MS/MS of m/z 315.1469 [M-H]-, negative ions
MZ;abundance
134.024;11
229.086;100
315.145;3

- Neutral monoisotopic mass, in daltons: 316.1535
- What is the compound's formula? C16H20N4O3
- Annotate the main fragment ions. 134.024 C7H4NO2-
- Groups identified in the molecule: amide, benzene ring, pyrazole
- Proposed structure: CN(C)C(=O)COc1ccc(NC(=O)CCn2cccn2)cc1
- Which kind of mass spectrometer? Bruker timsTOF Pro 2
- Collision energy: 20 eV
- CCS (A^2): 185.2
